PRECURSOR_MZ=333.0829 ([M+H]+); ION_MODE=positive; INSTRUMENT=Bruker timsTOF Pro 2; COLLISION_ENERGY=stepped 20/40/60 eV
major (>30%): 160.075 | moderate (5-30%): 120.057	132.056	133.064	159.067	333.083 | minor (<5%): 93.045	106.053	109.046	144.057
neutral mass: 332.0743
precursor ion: C15H14FN4O2S+
formula: C15H13FN4O2S
rdbe: 11
groups: sulfonamide; benzene ring; pyridine; pyrazole; aryl fluoride
name: 3-fluoro-4-methyl-N-[2-(1H-pyrazol-1-yl)pyridin-3-yl]benzene-1-sulfonamide
smiles: Cc1ccc(S(=O)(=O)Nc2cccnc2-n2cccn2)cc1F
